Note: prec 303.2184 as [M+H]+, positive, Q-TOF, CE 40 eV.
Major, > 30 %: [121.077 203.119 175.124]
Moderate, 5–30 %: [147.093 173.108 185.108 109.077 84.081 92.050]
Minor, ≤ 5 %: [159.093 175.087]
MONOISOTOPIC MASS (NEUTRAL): 302.2107
Anyone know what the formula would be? C17H26N4O
Exercise: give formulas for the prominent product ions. 203.119 C12H15N2O+; 185.108 C12H13N2+; 175.124 C11H15N2+; 173.108 C11H13N2+; 147.093 C9H11N2+; 121.077 C7H9N2+; 109.077 C6H9N2+; 84.081 C5H10N+
What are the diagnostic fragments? 84.081 = tetrahydropyridinium (piperidine type)
Which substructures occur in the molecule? amide, primary amine, pyridine, piperidine
Q: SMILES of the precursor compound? Cc1ccc(N2CCC(C(=O)N3CCCC(N)C3)CC2)nc1
